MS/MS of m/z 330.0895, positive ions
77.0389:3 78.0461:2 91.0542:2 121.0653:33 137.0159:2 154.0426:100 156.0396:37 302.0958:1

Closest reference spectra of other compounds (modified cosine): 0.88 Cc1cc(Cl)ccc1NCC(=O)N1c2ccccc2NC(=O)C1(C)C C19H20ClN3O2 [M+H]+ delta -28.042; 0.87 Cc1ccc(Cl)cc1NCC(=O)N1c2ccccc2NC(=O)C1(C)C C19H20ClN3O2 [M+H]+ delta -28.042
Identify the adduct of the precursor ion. [M+H-NH3]+
Predicted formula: C18H19ClN2O3
Which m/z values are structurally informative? 121.0653 = methoxybenzyl, 91.0542 = benzyl/tropylium, 77.0389 = phenyl
Predicted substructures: amide, methoxy, benzene ring, aryl chloride
Deduced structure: COc1ccc(CC(=O)NC(C)(C(N)=O)c2cccc(Cl)c2)cc1
Instrument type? Bruker timsTOF Pro 2
Energy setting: 20/40/60 eV combined
CCS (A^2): 176.0
